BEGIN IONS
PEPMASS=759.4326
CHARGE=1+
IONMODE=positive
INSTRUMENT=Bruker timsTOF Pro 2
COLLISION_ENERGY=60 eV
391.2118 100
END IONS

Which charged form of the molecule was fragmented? [2M+Na]+. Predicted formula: C21H28N4O2.
